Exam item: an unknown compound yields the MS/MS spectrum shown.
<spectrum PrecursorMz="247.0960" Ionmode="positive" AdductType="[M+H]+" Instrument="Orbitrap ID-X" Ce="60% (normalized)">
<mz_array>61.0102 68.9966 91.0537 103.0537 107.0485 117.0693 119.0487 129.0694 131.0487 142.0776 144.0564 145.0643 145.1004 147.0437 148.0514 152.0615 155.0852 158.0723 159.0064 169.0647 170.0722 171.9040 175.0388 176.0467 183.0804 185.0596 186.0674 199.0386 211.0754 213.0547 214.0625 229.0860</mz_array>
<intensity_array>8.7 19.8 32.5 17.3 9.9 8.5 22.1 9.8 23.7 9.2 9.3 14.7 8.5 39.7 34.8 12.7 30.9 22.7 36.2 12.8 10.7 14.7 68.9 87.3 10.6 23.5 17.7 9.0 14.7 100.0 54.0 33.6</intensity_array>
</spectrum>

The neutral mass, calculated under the [M+H]+ assumption, is 247.0960 - 1.0073 = 246.0887 Da.
9 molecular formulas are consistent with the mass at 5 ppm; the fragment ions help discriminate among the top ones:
C14H14O4 -2.0 ppm, 78%
C8H15N4O3P +2.2 ppm, 70%
C7H11FN6O3 +4.3 ppm, 71%
No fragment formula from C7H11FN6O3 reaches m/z 214.0625, yet C14H14O4 explains it as C13H10O3+.
Consensus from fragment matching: C14H14O4 (-2.0 ppm error, RDBE 8).
Major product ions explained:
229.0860 C14H13O3+, loss of water (H2O)
214.0625 C13H10O3+, loss of CH5O
213.0547 C13H9O3+, loss of CH6O
176.0467 C10H8O3+, loss of C4H7O
175.0388 C10H7O3+, loss of C4H8O
148.0514 C9H8O2+, loss of C5H7O2
147.0437 C9H7O2+, loss of C5H8O2
Structural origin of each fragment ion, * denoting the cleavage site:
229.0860 *C1Cc2cc3ccc(=O)oc3cc2OC1(C)C
176.0467 *Cc1cc2ccc(=O)oc2cc1O*
175.0388 *Cc1cc2ccc(=O)oc2cc1O*
147.0437 *c1cc2ccc(=O)oc2cc1*
Pretty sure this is Decursinol, (-)-, C14H14O4, SMILES CC1(C)Oc2cc3oc(=O)ccc3cc2CC1O.
Likely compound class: Phenylpropanoids and polyketides > Coumarins and derivatives > Pyranocoumarins
Q: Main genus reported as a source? Angelica
